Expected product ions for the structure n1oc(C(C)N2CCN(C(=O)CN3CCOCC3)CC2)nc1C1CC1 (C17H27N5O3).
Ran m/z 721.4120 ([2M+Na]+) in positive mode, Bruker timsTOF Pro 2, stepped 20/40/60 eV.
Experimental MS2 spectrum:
372.1998:100[C17H27N5NaO3+] 262.1534:23[C12H21N3NaO2+]
